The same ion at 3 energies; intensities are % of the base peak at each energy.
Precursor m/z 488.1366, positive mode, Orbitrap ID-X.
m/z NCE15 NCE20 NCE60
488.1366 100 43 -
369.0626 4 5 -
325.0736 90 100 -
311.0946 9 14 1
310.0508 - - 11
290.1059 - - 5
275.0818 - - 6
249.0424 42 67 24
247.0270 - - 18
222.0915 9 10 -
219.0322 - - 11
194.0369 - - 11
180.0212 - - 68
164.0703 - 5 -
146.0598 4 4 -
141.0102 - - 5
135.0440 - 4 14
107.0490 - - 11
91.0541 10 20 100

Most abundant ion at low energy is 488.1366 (C27H23ClN3O4+); at high energy it is 91.0541 (C7H7+).
1. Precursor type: [M+H]+
2. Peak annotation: 249.0424 C12H10ClN2O2+; 247.0270 C12H8ClN2O2+; 222.0915 C15H12NO+; 219.0322 C11H8ClN2O+; 135.0440 C8H7O2+; 107.0490 C7H7O+; 91.0541 C7H7+
3. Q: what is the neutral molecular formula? C27H22ClN3O4
4. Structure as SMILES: Cn1nc(C(=O)N(Cc2ccccc2)Cc2ccc(C(=O)O)cc2)c2c1-c1cc(Cl)ccc1OC2
5. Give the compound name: Nidufexor
